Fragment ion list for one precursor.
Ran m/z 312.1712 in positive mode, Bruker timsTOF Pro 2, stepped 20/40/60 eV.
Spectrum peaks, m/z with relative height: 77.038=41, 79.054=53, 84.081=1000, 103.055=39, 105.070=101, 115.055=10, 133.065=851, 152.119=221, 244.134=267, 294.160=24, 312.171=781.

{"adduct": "[M+H]+", "formula": "C18H21N3O2", "smiles": "O=C(Cc1ccc2c(c1)CCO2)N1CCCC(n2cccn2)C1"}
